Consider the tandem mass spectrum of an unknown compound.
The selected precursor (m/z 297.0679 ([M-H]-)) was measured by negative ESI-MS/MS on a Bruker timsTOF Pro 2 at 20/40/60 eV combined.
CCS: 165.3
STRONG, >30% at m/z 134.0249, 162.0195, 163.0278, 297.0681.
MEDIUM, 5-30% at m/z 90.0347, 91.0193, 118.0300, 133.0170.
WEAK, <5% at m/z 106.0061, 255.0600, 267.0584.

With [M-H]- as the ion type, we get M = 297.0679 + 1.0073 = 298.0752.
A 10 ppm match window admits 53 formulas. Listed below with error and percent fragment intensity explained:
C16H11FN2O3 -0.7 ppm, 100%
C13H12F2N2O4 -4.5 ppm, 100%
C9H8F2N8O2 +4.5 ppm, 100%
C11H14N4O4S +5.4 ppm, 100%
Fragment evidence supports C16H11FN2O3 and C13H12F2N2O4 equally; accepted formula C16H11FN2O3 at -0.7 ppm with RDBE 12.
Breaking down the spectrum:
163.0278 C8H5NO3-, loss of C8H5FN
162.0195 C8H4NO3-, loss of C8H6FN
134.0249 C7H4NO2-, loss of C9H6FNO
118.0300 C7H4NO-, loss of C9H6FNO2
90.0347 C6H4N-, loss of C10H6FNO3
Give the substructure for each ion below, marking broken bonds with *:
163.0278 *Oc1cccc2c1NC(=O)CO2
162.0195 *Oc1cccc2c1NC(=O)CO2
Correct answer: N#Cc1cc(COc2cccc3c2NC(=O)CO3)ccc1F with formula C16H11FN2O3
